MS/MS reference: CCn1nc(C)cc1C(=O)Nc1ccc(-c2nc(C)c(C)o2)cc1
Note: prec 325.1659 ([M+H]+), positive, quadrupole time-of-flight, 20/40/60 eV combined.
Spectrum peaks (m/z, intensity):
109.040 (482) [C5H5N2O+],
111.092 (49) [C6H11N2+],
137.071 (45) [C7H9N2O+],
146.024 (126),
189.103 (247) [C11H13N2O+],
190.096 (73),
215.082 (298) [C12H11N2O2+],
325.166 (1000) [C18H21N4O2+]
Ion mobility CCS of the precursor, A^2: 190.6
